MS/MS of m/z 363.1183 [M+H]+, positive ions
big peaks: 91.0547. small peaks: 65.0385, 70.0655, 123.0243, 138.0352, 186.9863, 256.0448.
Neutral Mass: 362.1100
Formula: C18H19FN2O3S
Fragments: 91.0547 C7H7+
Smiles: O=C(NCc1ccccc1)c1ccc(F)c(S(=O)(=O)N2CCCC2)c1
Name: N-benzyl-4-fluoro-3-(pyrrolidine-1-sulfonyl)benzamide
Instrument: Bruker timsTOF Pro 2
Collision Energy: 40 eV
Ccs: 190.1
